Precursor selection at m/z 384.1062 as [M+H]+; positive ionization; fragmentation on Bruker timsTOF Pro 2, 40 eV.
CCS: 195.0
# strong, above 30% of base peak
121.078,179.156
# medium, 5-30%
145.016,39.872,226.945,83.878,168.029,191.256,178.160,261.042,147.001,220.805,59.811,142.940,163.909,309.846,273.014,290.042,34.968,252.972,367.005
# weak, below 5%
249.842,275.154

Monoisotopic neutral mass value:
383.0973
What's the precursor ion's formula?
C16H22N3O4S2+
Label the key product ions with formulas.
290.042 C13H12N3OS2+; 179.156 C11H19N2+; 145.016 C8H3NO2+
Can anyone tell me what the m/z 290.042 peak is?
C13H12N3OS2+
Which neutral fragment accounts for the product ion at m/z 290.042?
C3H10O3
Which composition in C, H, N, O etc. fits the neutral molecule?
C16H21N3O4S2
What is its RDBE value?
8
Can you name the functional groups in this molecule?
methoxy; sulfonamide; pyrrolidine; thiophene
Suggested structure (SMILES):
COC1(c2noc(C3CCCN3S(=O)(=O)c3cccs3)n2)CCCC1
